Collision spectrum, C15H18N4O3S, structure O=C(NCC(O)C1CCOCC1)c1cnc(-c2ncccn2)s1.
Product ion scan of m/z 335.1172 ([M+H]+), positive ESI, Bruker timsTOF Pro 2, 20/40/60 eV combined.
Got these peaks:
120.056 15
162.013 49 C7H4N3S+
164.028 67 C7H6N3S+
190.007 86 C8H4N3OS+
207.034 15 C8H7N4OS+
219.033 9 C9H7N4OS+
317.107 11 C15H17N4O2S+
335.118 100 C15H19N4O3S+
Ion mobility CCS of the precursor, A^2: 184.1
